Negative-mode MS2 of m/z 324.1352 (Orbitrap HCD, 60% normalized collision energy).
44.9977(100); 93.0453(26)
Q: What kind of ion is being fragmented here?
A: [M+HCOO]-
Q: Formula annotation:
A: C17H17N3O
Q: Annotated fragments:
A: 93.0453 C5H5N2-
Q: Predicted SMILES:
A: Cn1cc(C(=O)C2CCc3nc[nH]c3C2)c2ccccc21
Q: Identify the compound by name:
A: Ramosetron
